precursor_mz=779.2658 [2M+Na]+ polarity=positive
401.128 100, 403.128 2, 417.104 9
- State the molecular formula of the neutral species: C22H19FN2O3
- Peak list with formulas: 401.128 C22H19FN2NaO3+
- Which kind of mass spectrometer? Bruker timsTOF Pro 2
- Collision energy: 20 eV
- Collision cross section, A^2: 272.9
